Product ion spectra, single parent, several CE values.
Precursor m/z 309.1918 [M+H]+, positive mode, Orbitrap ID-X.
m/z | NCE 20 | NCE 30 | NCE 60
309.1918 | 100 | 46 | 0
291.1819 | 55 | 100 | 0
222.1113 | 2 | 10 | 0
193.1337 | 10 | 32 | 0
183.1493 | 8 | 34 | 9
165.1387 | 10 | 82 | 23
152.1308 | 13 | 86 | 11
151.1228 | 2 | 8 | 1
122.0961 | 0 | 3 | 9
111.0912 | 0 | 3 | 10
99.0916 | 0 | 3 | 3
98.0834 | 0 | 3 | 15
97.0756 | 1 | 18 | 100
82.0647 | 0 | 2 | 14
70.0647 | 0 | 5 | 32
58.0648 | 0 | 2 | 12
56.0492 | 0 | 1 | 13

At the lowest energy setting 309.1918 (C15H25N4O3+) is the base peak; at the highest, 97.0756 (C5H9N2+) is.
{"formula": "C15H24N4O3", "smiles": "Cc1cc(NC(=O)CN2CCN(CC(O)C3CC3)CC2)no1"}
